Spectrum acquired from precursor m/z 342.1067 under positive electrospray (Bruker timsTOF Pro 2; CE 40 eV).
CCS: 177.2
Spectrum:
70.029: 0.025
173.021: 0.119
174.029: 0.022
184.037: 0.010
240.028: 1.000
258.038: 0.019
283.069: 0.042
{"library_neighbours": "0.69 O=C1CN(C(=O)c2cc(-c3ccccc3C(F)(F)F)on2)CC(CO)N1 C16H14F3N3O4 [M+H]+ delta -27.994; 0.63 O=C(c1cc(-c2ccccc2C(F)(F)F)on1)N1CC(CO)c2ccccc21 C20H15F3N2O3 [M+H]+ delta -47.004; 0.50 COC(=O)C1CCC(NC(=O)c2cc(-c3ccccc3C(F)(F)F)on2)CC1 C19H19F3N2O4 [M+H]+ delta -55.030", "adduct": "[M+H]+", "formula": "C15H14F3N3O3", "fragments": "283.069 C13H10F3N2O2+; 240.028 C11H5F3NO2+", "groups": "amide, benzene ring, trifluoromethyl", "smiles": "CNC(=O)C(C)NC(=O)c1cc(-c2ccccc2C(F)(F)F)on1", "name": "(2R)-N-methyl-2-({5-[2-(trifluoromethyl)phenyl]-1,2-oxazol-3-yl}formamido)propanamide"}
